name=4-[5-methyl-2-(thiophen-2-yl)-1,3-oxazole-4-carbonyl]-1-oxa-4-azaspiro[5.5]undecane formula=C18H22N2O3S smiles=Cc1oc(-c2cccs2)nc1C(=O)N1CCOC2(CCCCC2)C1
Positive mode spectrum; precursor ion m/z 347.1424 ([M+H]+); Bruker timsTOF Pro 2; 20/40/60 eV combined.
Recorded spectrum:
94.995 (7), 95.086 (26), 122.006 (77), 150.001 (20), 164.017 (23), 191.028 (10), 192.012 (100), 210.023 (19), 235.054 (62), 236.052 (12), 253.065 (82), 347.143 (50)
Collision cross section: 183.8
